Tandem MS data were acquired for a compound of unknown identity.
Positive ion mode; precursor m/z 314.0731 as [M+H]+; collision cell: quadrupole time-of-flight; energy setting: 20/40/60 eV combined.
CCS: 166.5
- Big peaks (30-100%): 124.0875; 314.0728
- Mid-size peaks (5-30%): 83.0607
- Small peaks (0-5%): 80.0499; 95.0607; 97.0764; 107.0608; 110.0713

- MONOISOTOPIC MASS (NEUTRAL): 313.0652
- Precursor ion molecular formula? C13H17ClN3O2S+
- Annotate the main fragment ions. 124.0875 C6H10N3+; 107.0608 C6H7N2+; 97.0764 C5H9N2+
- Which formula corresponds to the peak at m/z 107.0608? C6H7N2+
- Single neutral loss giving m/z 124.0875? C7H7ClO2S
- From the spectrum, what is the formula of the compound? C13H16ClN3O2S
- double_bond_equivalents: 7
- Functional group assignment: sulfonamide, benzene ring, pyrazole, aryl chloride
- Top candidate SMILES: Cc1ccc(S(=O)(=O)Nc2c(C)c(C)nn2C)c(Cl)c1
